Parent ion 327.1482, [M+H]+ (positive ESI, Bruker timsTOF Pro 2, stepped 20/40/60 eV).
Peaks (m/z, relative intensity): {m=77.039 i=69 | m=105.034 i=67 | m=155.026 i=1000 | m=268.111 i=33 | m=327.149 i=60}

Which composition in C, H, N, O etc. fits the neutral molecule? C16H23ClN2O3
Which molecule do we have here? 1-[(3-chloro-4-methoxyphenyl)methyl]-2-(methoxymethyl)-N-methylpyrrolidine-2-carboxamide
Please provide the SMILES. CNC(=O)C1(COC)CCCN1Cc1ccc(OC)c(Cl)c1
